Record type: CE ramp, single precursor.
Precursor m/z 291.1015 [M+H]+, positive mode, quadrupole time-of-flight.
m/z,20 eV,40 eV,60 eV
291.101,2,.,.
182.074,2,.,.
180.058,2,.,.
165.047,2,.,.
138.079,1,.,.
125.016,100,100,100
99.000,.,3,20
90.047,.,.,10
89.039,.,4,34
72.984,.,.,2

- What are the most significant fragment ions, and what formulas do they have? 125.016 C7H6Cl+, 90.047 C7H6+, 89.039 C7H5+
- Proposed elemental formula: C14H15ClN4O
- Best-matching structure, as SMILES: Cc1n[nH]nc1C(=O)N(Cc1ccc(Cl)cc1)C1CC1
